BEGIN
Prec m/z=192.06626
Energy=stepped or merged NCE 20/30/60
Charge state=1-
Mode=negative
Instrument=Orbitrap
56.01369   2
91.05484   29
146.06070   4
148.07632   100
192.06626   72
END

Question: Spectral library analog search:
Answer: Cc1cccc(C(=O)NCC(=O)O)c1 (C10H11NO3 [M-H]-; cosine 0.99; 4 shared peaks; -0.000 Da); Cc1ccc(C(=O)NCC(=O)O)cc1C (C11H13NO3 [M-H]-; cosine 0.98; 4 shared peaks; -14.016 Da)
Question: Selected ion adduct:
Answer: [M-H]-
Question: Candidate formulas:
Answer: C8H13F2NS (-0.7 ppm), C10H11NO3 (-1.8 ppm), C5H12ClN5O (+2.6 ppm)
Question: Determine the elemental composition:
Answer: C10H11NO3
Question: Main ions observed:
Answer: 148.07632 C9H10NO-, 146.06070 C9H8NO-, 91.05484 C7H7-
Question: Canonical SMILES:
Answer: c1(C(=O)NCC(=O)O)ccc(C)cc1
Question: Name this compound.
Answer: 4-Methylhippuric acid
